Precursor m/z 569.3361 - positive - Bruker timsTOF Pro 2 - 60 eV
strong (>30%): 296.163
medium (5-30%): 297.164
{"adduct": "[2M+Na]+", "formula": "C17H23NO2", "fragments": "296.163 C17H23NNaO2+", "rdbe": "7"}
